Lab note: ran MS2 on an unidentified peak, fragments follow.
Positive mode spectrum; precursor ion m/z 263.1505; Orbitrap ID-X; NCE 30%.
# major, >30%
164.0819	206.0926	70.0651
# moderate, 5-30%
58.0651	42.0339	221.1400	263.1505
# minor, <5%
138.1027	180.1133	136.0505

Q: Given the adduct [M+H]+, what is the neutral mass? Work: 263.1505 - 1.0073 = 262.1432 Da.
How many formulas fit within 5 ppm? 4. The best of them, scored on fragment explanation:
C13H18N4O2 +0.9 ppm, 100%
C13H26OS2 +2.7 ppm, 5%
C10H19FN4O3 -3.4 ppm, 41%
C8H19ClN8 +4.2 ppm, 74%
In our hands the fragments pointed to C13H18N4O2: +0.9 ppm, RDBE 7.
Formulas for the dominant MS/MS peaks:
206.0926 C10H12N3O2+, loss of C3H7N
164.0819 C8H10N3O+, loss of C5H9NO
70.0651 C4H8N+, loss of C9H11N3O2
58.0651 C3H8N+, loss of C10H11N3O2
42.0339 C2H4N+, loss of C11H15N3O2
Likely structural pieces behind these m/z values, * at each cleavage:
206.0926 *C(=O)Nc1ccc(N(CC)C(C)=O)nc1
58.0651 *NC1CC1
Confirmed: CCN(C(C)=O)c1ccc(NC(=O)NC2CC2)cn1 (C13H18N4O2).
